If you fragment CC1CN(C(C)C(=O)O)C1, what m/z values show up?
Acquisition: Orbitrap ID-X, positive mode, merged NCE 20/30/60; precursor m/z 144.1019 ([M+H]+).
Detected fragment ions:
m/e = 44.049, 55.054, 56.049, 69.070, 74.060, 81.070, 98.096, 102.055, 144.102
norm. int. = 0.07, 0.13, 0.76, 0.02, 0.12, 0.02, 1.00, 0.12, 0.69
label = C2H6N+, C4H7+, C3H6N+, C5H9+, C3H8NO+, C6H9+, C6H12N+, C4H8NO2+, C7H14NO2+
